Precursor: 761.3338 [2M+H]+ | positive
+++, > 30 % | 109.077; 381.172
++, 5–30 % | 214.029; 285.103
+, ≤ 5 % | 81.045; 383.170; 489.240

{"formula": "C16H24N6O3S", "groups": "amide; sulfonamide; pyrazole", "smiles": "CCn1cc(CN(C(=O)c2cc3n(n2)CCN(C)S3(=O)=O)C(C)C)cn1", "instrument": "Bruker timsTOF Pro 2", "collision_energy": "stepped 20/40/60 eV", "ccs": "261.0"}
